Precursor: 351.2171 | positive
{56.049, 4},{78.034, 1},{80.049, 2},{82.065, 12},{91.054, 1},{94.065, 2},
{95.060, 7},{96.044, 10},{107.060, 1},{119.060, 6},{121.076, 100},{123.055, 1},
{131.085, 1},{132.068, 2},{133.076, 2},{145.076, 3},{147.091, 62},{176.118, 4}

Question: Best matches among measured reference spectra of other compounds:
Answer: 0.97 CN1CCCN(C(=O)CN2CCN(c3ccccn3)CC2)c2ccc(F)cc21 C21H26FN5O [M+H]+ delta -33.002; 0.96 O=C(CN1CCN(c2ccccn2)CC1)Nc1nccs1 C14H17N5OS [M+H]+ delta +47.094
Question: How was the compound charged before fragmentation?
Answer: [M+H]+
Question: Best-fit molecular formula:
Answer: C21H26N4O
Question: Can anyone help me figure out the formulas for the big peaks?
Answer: 147.091 C9H11N2+; 121.076 C7H9N2+; 82.065 C5H8N+
Question: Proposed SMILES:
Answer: O=C(CN1CCN(c2ccccn2)CC1)N1CC(Cc2ccccc2)C1
Question: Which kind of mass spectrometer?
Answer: Orbitrap ID-X
Question: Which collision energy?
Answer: 60% (normalized)
